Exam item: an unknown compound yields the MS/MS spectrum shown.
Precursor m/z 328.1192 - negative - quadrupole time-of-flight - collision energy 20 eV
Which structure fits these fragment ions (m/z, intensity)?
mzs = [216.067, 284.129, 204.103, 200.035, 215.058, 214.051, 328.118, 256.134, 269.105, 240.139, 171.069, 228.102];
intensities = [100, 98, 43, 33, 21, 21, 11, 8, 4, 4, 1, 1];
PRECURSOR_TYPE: [M-H]-
Monoisotopic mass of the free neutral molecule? 329.1263
The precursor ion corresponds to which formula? C18H18NO5-
Which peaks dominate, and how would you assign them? 284.129 C17H18NO3-, 216.067 C12H10NO3-, 204.103 C12H14NO2-
Which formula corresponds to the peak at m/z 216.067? C12H10NO3-
Which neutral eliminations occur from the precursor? CO2 (carbon dioxide) to 284.129
Top-ranked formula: C18H19NO5
What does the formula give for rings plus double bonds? 10
List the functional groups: carboxylic acid, amide, benzene ring, furan
Output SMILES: O=C(NCc1ccc(C(=O)O)o1)c1cccc(OC2CCCC2)c1
Proper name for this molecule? 5-({[3-(cyclopentyloxy)phenyl]formamido}methyl)furan-2-carboxylic acid
